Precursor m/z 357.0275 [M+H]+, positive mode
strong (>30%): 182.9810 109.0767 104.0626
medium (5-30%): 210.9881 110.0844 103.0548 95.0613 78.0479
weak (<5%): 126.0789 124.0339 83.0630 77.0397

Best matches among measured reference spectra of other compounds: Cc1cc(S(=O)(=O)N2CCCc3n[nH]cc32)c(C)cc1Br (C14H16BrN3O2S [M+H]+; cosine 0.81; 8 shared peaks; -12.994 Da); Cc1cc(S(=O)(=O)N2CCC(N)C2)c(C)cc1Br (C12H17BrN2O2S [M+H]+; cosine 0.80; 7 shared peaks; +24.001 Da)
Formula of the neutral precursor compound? C14H17BrN2O2S
Peak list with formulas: 182.9810 C8H8Br+; 110.0844 C6H10N2+; 109.0767 C6H9N2+; 104.0626 C8H8+; 103.0548 C8H7+
Any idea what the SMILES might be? CCc1nc(C)cn1S(=O)(=O)c1cc(Br)c(C)cc1C
Substance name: 1-(5-bromo-2,4-dimethylbenzenesulfonyl)-2-ethyl-4-methyl-1H-imidazole
Which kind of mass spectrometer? Bruker timsTOF Pro 2
Collision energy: 40 eV
CCS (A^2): 170.6
